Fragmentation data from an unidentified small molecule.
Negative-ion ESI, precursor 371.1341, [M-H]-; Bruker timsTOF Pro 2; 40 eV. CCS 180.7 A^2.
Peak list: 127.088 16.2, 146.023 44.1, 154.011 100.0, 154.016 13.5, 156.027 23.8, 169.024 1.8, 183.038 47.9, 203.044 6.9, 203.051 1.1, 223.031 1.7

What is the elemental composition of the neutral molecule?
C16H19F3N4O3
Please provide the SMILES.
NC(=O)C1CCN(CC(=O)NCC(=O)Nc2ccc(F)c(F)c2F)CC1
